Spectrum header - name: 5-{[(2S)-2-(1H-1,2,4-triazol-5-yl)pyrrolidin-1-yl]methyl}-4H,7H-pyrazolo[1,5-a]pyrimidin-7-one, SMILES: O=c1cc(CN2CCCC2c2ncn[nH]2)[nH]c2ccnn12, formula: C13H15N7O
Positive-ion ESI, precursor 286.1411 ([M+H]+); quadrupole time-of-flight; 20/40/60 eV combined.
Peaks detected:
STRONG (above 30% of base peak): m/z 217.1094 [C11H13N4O+]
MEDIUM (5-30%): m/z 122.0722 [C6H8N3+]	148.0513 [C7H6N3O+]	286.1424 [C13H16N7O+]
WEAK (below 5%): m/z 120.0565 [C6H6N3+]	149.0597	165.0781 [C7H9N4O+]
CCS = 165.7
